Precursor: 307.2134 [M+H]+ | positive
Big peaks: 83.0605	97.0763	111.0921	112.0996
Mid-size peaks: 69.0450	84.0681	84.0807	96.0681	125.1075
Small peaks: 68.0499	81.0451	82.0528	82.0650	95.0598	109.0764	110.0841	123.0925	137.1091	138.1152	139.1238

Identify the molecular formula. C16H26N4O2. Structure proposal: CCN1CCN(C(=O)C(C)OCC2CC2)CC1c1ncc[nH]1. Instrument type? Bruker timsTOF Pro 2. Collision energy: 60 eV. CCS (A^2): 170.3.
